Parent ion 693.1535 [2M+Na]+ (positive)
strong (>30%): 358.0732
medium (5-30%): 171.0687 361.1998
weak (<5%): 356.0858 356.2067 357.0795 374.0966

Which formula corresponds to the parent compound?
C17H10FN5O2
What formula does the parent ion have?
C34H20F2N10NaO4+
Which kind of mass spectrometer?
Bruker timsTOF Pro 2
CE:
20/40/60 eV combined
CCS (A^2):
251.6
